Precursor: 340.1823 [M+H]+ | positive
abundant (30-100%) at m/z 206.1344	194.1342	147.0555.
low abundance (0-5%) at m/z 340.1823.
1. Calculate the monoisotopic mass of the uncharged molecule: 339.1747
2. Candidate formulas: C20H22FN3O (+1.0 ppm), C11H25N5O7 (-1.1 ppm), C10H23F2N9S (-4.4 ppm); 16 CHNOPSFCl formulas within 5 ppm
3. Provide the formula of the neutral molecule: C20H22FN3O
4. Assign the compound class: Piperidines / Benzylpiperidines
5. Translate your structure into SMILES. Oc1ccc2nc(CN3CCC(Cc4ccccc4F)CC3)[nH]c2c1
6. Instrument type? Orbitrap ID-X
7. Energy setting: 30% (normalized)
